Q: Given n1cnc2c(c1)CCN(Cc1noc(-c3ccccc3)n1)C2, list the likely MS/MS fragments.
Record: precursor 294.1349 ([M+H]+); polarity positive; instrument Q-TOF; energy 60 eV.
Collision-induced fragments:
65.039 <12>
77.039 <25> = C6H5+
80.050 <9>
92.050 <49> = C6H6N+
105.034 <9>
107.060 <11> = C6H7N2+
119.061 <100> = C7H7N2+
121.076 <24> = C7H9N2+
133.063 <16>
134.071 <9> = C7H8N3+
146.072 <10> = C8H8N3+
148.087 <88> = C8H10N3+
